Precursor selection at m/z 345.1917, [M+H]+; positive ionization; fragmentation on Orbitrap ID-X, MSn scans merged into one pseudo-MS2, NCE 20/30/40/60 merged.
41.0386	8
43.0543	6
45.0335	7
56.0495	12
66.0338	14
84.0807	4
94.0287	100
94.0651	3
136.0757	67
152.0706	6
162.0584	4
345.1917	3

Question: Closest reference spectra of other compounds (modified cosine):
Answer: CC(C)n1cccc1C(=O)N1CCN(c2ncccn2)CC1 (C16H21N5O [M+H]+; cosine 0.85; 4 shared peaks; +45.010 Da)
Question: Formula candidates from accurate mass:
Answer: C15H28ClF3N2O (+0.6 ppm), C18H24N4O3 (-1.2 ppm), C13H24F4N4O2 (+2.6 ppm), C11H24N10OS (-3.2 ppm), C11H21FN10O2 (+3.3 ppm); 23 CHNOPSFCl formulas within 5 ppm
Question: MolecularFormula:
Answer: C18H24N4O3
Question: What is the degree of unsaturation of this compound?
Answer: 9
Question: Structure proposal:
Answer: CCCn1cccc1C(=O)N1CCC2CCC21c1nnc(COC)o1
